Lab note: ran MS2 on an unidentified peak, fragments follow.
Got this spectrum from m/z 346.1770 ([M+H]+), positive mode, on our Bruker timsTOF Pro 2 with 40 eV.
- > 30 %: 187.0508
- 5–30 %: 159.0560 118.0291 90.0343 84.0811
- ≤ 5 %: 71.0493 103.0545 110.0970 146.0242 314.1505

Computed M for [M+H]+: 346.1770 - 1.0073 = 345.1697
48 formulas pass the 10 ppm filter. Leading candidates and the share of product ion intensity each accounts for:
C18H23N3O4 +2.5 ppm, 100%
C16H20FN7O -4.7 ppm, 100%
C11H20FN9O3 +7.0 ppm, 99%
Fragment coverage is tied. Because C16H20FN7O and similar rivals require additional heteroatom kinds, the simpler C18H23N3O4 is chosen (+2.5 ppm; RDBE 9).
Proposed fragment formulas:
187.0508 C10H7N2O2+, loss of C8H17NO2
159.0560 C9H7N2O+, loss of C9H17NO3
118.0291 C7H4NO+, loss of C11H20N2O3
90.0343 C6H4N+, loss of C12H20N2O4
84.0811 C5H10N+, loss of C13H14N2O4
Explained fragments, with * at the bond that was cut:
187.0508 *C(=O)c1cccc(-c2nnc(C)o2)c1
159.0560 *c1cccc(-c2nnc(C)o2)c1
Answer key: 6-(methoxymethyl)-2,2-dimethyl-4-[3-(5-methyl-1,3,4-oxadiazol-2-yl)benzoyl]morpholine (C18H23N3O4); SMILES COCC1CN(C(=O)c2cccc(-c3nnc(C)o3)c2)CC(C)(C)O1
